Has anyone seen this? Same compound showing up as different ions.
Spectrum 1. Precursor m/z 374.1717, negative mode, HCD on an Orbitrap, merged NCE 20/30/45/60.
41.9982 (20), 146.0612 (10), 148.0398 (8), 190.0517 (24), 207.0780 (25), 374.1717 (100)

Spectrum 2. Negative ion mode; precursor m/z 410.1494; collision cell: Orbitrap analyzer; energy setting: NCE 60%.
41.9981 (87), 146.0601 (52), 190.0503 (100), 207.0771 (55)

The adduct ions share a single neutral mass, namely 375.1790 from 374.1717 as [M-H]-, 375.1800 from 410.1494 as [M+Cl]-.
Which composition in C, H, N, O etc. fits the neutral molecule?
C19H25N3O5
Peak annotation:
from the [M+Cl]- precursor, 207.0771 C10H11N2O3-, 190.0503 C10H8NO3-, 41.9981 CNO-
2D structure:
COc1cccc(C(=O)NCC(=O)NC2CCC(=O)NC2C2CCCO2)c1
